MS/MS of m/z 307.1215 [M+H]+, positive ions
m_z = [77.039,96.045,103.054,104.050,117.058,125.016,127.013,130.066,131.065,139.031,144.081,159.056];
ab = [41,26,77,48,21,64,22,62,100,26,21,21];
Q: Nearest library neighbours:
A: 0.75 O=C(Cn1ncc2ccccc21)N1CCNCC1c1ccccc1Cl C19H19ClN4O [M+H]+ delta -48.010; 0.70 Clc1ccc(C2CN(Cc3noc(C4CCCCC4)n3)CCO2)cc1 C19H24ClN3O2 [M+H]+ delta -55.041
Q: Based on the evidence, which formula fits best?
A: C16H19ClN2O2
Q: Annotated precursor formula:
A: C16H20ClN2O2+
Q: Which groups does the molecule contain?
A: tertiary amine; benzene ring; morpholine; aryl chloride
Q: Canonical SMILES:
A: Cc1cnc(CN2CC(c3cccc(Cl)c3)OCC2C)o1
Q: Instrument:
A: Bruker timsTOF Pro 2
Q: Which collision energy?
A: 60 eV
Q: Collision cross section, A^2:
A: 174.0
